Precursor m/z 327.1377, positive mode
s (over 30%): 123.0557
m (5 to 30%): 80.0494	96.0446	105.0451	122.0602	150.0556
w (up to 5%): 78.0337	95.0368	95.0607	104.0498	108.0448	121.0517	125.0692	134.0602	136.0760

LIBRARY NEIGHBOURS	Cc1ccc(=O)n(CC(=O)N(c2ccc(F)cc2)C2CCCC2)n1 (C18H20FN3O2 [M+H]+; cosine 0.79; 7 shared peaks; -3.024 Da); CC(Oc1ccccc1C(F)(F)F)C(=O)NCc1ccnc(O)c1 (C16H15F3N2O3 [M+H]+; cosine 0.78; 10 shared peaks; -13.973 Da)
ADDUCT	[M+H]+
FORMULA	C15H22N2O4S
SMILES	CC(C(=O)NCc1ccnc(OC2CCCC2)c1)S(C)(=O)=O
INSTRUMENT	Bruker timsTOF Pro 2
COLLISION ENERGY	60 eV
CCS	174.6
